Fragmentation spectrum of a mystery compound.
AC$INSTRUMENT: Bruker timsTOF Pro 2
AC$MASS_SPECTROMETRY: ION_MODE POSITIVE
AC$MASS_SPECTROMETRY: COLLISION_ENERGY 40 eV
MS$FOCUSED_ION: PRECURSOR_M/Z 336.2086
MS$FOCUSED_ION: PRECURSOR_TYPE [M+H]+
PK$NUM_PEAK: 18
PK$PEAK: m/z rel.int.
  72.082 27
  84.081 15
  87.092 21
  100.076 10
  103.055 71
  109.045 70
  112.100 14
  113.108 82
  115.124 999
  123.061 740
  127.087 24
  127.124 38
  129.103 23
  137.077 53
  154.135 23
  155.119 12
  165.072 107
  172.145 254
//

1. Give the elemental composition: C18H26FN3O2
2. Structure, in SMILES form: CCN1CCN(C(=O)CNC(=O)CC(C)c2ccccc2F)CC1
